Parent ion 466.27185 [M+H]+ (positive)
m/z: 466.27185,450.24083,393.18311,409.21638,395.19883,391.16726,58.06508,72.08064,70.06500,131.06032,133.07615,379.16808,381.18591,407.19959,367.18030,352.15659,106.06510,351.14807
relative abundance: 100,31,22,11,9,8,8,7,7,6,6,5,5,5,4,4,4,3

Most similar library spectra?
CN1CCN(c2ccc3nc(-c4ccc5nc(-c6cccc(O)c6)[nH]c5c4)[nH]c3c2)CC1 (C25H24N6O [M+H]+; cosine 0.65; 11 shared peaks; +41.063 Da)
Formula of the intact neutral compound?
C28H31N7
Resolved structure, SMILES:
Cc1cc(N(C)C)ccc1-c1nc2ccc(-c3nc4ccc(N5CCN(C)CC5)cc4[nH]3)cc2[nH]1
Record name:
Methylproamine
Instrument:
Orbitrap ID-X, MSn scans merged into one pseudo-MS2
Collision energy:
NCE 20/40/60/75 merged
